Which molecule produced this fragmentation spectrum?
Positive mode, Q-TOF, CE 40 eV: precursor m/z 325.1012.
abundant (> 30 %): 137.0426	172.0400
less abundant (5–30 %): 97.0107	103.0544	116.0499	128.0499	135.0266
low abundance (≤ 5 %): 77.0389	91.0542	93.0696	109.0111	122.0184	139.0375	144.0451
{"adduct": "[M+H]+", "formula": "C18H16N2O2S", "name": "3-[2-(thiophen-3-yl)pyrrolidine-1-carbonyl]-1,2-dihydroquinolin-2-one", "smiles": "O=C(c1cc2ccccc2[nH]c1=O)N1CCCC1c1ccsc1"}
